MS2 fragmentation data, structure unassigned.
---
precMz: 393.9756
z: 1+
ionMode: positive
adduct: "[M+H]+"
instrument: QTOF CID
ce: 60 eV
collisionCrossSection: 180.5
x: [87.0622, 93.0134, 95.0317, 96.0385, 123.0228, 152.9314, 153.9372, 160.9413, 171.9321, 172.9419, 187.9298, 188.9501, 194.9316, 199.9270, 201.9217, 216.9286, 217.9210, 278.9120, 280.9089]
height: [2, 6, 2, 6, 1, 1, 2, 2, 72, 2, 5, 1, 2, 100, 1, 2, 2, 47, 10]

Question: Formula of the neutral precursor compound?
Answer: C13H13BrFNO5S
Question: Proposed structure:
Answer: CS(=O)(=O)c1cc(Br)cc(C(=O)N2CCC(C(=O)O)C2)c1F
